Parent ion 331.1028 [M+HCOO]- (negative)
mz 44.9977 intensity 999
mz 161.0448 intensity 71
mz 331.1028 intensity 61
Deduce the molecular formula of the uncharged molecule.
C13H18O7
Annotated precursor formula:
C14H19O9-
Predicted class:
Organic oxygen compounds > Organooxygen compounds
Write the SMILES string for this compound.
COc1ccc(OC2OC(CO)C(O)C(O)C2O)cc1
Identify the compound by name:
Methylarbutin
What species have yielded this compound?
Arctostaphylos uva-ursi
Which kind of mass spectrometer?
Orbitrap ID-X
Collision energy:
stepped or merged NCE 15/20/60
